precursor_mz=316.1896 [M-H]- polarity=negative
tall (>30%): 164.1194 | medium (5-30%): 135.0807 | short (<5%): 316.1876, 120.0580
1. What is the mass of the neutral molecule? 317.1964
2. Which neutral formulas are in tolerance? C15H23N7O (+1.5 ppm), C12H24FN7O2 (-2.1 ppm), C14H28ClN5O (-4.3 ppm), C19H27NO3 (-7.0 ppm); 16 CHNOPSFCl formulas within 10 ppm
3. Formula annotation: C15H23N7O
4. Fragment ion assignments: 164.1194 C9H14N3-; 120.0580 C6H6N3-
5. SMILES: CCN(CC)c1ccc(NC(=O)NCc2nncn2CC)cn1
6. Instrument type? Bruker timsTOF Pro 2
7. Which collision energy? 20 eV
8. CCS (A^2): 184.1
